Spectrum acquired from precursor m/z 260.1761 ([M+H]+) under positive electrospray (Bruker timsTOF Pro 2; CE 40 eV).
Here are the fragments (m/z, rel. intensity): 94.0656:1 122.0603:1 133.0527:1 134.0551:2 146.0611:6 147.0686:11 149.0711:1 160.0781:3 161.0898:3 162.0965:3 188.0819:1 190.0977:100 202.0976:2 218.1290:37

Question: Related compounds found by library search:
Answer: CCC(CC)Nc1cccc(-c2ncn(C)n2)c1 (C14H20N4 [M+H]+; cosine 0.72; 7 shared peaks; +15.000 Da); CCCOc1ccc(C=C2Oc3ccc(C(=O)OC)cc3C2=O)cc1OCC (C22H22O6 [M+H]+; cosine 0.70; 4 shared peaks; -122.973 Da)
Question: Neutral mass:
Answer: 259.1685
Question: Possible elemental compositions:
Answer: C15H21N3O (+1.4 ppm), C13H26NO2P (-5.0 ppm), C10H21F4N3 (+6.4 ppm), C8H18FN9 (+7.3 ppm); 6 CHNOPSFCl formulas within 10 ppm
Question: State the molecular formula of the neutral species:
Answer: C15H21N3O
Question: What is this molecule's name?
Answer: 3-(1-ethyl-3,5-dimethyl-1H-pyrazol-4-yl)-5-propoxypyridine
Question: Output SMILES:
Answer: CCCOc1cncc(-c2c(C)nn(CC)c2C)c1
